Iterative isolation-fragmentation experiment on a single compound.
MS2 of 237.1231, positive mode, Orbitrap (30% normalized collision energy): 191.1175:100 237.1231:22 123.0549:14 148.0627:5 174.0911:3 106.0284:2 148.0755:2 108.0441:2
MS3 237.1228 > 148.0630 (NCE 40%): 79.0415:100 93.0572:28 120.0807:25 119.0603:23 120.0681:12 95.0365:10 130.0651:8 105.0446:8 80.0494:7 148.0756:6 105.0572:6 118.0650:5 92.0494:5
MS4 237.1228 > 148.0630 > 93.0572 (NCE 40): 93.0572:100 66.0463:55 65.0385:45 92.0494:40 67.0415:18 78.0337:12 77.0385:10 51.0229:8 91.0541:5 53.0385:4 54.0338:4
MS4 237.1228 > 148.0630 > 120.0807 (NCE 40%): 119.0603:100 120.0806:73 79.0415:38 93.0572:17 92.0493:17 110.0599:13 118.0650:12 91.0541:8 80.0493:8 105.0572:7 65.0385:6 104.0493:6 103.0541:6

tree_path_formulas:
C12H17N2O3+ -(C4H9O2)-> C8H8N2O+ -(C2HNO)-> C6H7N+
{"adduct": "[M+H]+", "formula": "C12H16N2O3", "smiles": "CC(C)C(C)(NC(=O)c1cccnc1)C(=O)O"}
